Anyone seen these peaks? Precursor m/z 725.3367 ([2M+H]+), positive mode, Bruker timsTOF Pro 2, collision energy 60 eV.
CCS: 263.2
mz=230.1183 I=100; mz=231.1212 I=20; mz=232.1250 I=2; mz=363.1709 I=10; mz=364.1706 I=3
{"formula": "C19H23FN2O4", "smiles": "O=C(Nc1cccc(C(=O)N2CCC(F)(C(=O)O)C2)c1)C1CCCCC1"}
